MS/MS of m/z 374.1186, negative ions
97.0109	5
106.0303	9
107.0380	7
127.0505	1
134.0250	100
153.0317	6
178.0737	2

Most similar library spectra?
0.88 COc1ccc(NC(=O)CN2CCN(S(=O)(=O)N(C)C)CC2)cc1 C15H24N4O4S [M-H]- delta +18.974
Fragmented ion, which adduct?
[M-H]-
Formula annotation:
C18H21N3O4S
Looking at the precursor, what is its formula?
C18H20N3O4S-
rdbe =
10
Any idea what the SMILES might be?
c1cc(C(=O)NCC(=O)N(C)CC(=O)Nc2ccc(OC)cc2)sc1C
MS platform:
Bruker timsTOF Pro 2
CE:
60 eV
CCS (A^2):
194.1
